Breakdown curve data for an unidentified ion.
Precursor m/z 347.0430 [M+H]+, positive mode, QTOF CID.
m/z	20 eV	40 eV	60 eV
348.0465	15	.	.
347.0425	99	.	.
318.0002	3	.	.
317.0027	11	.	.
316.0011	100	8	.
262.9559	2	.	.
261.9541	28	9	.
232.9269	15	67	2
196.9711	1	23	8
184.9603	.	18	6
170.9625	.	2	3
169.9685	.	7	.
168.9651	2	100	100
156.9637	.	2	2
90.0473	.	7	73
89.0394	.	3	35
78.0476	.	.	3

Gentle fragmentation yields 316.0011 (C12H15BrNO2S+) as the main ion, while stronger fragmentation makes 168.9651 (C7H6Br+) the main ion.
- Write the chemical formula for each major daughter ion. 316.0011 C12H15BrNO2S+; 261.9541 C8H9BrNO2S+; 232.9269 C7H6BrO2S+; 168.9651 C7H6Br+; 90.0473 C7H6+; 89.0394 C7H5+
- What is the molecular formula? C13H19BrN2O2S
- What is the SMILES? CNC1CCCN(S(=O)(=O)c2ccc(C)cc2Br)C1
- Putative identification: 1-(2-bromo-4-methylbenzenesulfonyl)-N-methylpiperidin-3-amine
